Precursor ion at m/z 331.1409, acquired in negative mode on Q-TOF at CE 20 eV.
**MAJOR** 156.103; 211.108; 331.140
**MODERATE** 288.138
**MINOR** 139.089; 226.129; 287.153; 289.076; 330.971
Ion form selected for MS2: [M-H]-. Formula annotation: C16H20N4O4. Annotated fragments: 156.103 C8H14NO2-. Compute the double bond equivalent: 9. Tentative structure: O=C(O)CCC1CCCCN1C(=O)Cn1nc2ccccn2c1=O. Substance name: 3-[1-(2-{3-oxo-2H,3H-[1,2,4]triazolo[4,3-a]pyridin-2-yl}acetyl)piperidin-2-yl]propanoic acid.
